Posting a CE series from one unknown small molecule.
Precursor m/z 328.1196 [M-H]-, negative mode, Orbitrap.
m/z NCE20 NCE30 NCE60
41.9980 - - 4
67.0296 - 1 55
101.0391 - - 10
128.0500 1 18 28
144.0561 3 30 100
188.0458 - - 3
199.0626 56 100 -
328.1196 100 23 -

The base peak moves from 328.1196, C19H14N5O-, at the lowest energy to 144.0561, C8H6N3-, at the highest.
So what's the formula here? C19H15N5O. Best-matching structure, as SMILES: O=C(NCc1ccnc(-n2ccnc2)c1)c1cncc2ccccc12.
